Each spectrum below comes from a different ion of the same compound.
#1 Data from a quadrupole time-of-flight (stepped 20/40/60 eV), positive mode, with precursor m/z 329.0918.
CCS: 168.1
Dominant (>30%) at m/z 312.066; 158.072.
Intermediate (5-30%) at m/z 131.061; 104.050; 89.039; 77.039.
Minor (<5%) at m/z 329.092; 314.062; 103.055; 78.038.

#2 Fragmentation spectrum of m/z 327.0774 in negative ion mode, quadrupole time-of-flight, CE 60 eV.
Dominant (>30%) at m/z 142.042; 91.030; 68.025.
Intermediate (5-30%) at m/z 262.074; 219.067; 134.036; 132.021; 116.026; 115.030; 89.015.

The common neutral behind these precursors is 328.0845 from 329.0918 as [M+H]+, 328.0847 from 327.0774 as [M-H]-.
- What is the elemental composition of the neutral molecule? C15H13ClN6O
- Can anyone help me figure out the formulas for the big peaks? from the [M+H]+ precursor, 312.066 C15H11ClN5O+, 158.072 C9H8N3+, 104.050 C7H6N+, 89.039 C7H5+, 77.039 C6H5+
- Proposed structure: NC(=O)c1cnc(NCc2cccc(-n3cncn3)c2)c(Cl)c1
